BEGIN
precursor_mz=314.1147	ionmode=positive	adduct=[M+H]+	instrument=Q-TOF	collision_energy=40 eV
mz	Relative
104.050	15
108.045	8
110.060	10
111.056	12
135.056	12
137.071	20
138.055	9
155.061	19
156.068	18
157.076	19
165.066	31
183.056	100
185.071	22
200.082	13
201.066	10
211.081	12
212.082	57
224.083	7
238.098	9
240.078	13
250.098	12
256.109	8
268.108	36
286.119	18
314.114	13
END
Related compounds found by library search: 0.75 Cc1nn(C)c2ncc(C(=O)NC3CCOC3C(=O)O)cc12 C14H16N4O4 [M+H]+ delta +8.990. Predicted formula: C16H15N3O4. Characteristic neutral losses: CH2O2 (formic acid (or H2O + CO)) to 268.108. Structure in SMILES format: O=C(NC1CCOC1C(=O)O)c1cnc(-c2ccccc2)nc1.
